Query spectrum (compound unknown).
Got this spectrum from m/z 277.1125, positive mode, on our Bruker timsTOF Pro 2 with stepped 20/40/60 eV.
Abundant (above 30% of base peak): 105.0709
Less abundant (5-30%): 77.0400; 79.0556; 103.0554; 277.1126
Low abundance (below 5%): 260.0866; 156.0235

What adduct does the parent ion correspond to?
[M+H]+
Enter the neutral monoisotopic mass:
276.1045
Molecular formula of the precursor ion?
C13H17N4OS+
Interpreted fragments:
105.0709 C8H9+, 103.0554 C8H7+, 79.0556 C6H7+, 77.0400 C6H5+
What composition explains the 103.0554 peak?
C8H7+
From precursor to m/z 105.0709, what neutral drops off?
C5H8N4OS
Diagnostic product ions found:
77.0400 = phenyl
Elemental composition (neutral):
C13H16N4OS
RDB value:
8
Can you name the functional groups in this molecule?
amide; thioether; benzene ring
Identify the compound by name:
2-(3-methyl-5-{[(3-methylphenyl)methyl]sulfanyl}-4H-1,2,4-triazol-4-yl)acetamide
Structure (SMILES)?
Cc1cccc(CSc2nnc(C)n2CC(N)=O)c1
